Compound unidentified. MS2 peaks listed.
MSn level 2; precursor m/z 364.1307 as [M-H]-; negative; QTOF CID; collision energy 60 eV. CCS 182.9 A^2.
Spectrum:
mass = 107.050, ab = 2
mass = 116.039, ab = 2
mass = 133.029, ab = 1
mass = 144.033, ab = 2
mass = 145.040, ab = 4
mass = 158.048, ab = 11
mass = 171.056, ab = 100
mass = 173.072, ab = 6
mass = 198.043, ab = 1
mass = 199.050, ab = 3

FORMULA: C20H19N3O4
RDBE: 13
GROUPS: amide, benzene ring, pyrimidine
NAME: N-[2-(1,3-dioxaindan-5-yl)ethyl]-3-(4-oxo-3,4-dihydroquinazolin-2-yl)propanamide
SMILES: c1cc(CCNC(=O)CCc2nc3ccccc3c(=O)[nH]2)cc2c1OCO2
